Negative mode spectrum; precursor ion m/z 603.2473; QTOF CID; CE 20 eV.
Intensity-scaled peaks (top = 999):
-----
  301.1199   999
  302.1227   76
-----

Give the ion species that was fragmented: [2M-H]-. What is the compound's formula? C16H18N2O4. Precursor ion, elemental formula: C32H35N4O8-. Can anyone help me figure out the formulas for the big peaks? 301.1199 C16H17N2O4-.
